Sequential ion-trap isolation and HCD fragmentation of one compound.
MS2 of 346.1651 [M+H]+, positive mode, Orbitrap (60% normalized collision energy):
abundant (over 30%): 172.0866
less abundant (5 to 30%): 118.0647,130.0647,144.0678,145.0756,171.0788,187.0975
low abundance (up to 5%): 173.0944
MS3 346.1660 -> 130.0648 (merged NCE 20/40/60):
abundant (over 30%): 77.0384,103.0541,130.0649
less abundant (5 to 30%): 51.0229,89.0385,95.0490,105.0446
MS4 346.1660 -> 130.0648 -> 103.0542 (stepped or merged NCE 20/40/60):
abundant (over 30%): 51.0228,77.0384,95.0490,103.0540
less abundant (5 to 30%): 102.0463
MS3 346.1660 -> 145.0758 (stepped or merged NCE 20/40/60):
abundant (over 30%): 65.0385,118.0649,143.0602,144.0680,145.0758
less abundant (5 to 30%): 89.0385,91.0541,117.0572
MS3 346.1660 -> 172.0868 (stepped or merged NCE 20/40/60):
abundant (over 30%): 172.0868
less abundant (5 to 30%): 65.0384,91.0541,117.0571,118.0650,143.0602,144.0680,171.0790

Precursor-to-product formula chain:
C20H20N5O+ -(C11H12N4O)-> C9H8N+ -(CHN)-> C8H7+
C20H20N5O+ -(C11H11N3O)-> C9H9N2+
C20H20N5O+ -(C10H10N2O)-> C10H10N3+
1. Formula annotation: C20H19N5O
2. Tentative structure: Cn1nccc1-c1ccc(CNC(=O)Cn2ccc3ccccc32)cn1
